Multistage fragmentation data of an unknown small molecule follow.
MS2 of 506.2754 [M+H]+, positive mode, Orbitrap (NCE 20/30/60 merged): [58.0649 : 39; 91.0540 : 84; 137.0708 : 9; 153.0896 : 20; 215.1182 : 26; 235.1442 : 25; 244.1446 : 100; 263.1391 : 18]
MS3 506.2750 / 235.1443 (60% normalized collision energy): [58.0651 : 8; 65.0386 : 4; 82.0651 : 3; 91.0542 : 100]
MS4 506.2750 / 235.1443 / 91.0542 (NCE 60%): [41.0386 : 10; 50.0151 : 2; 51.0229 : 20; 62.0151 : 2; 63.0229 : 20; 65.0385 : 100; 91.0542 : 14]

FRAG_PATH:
C28H36N5O4+, minus C15H17N3O2 gives C13H19N2O2+, minus C6H12N2O2 gives C7H7+
formula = C28H35N5O4
class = Organic acids and derivatives > Carboxylic acids and derivatives > Amino acids, peptides, and analogues
smiles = CN1N=C2CCN(C(=O)C(COCc3ccccc3)NC(=O)C(C)(C)N)CC2(Cc2ccccc2)C1=O
name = Capromorelin
